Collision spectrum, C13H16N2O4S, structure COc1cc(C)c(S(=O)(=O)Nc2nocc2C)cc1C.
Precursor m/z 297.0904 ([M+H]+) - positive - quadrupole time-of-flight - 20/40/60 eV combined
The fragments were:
91.0553:47[C7H7+] 105.0708:23[C8H9+] 121.0658:24[C8H9O+] 135.0814:100[C9H11O+] 136.0888:61[C9H12O+] 151.0764:21 199.0430:55[C9H11O3S+] 297.0911:61[C13H17N2O4S+]
CCS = 167.1
